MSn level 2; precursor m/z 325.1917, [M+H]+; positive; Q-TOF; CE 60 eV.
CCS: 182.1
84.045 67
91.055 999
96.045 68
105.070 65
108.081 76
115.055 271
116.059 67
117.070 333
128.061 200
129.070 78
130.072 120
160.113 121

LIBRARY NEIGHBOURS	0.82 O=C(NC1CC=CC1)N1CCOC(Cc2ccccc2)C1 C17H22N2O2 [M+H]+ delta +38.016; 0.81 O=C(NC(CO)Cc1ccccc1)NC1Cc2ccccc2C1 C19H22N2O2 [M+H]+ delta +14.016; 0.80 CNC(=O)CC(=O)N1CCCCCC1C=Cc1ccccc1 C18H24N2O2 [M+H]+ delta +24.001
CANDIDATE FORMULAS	C20H24N2O2 (+2.0 ppm), C10H22F2N8O2 (+3.2 ppm), C16H30ClFO3 (-7.2 ppm), C17H28N2O2S (-8.4 ppm); 27 CHNOPSFCl formulas within 10 ppm
FORMULA	C20H24N2O2
PRECURSOR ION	C20H25N2O2+
FRAGMENTS	117.070 C9H9+, 115.055 C9H7+, 91.055 C7H7+
GROUPS	amide, benzene ring, piperidine
SMILES	Cc1nc(CC2CC2)oc1C(=O)N1CCCC(c2ccccc2)C1
NAME	1-[2-(cyclopropylmethyl)-4-methyl-1,3-oxazole-5-carbonyl]-3-phenylpiperidine
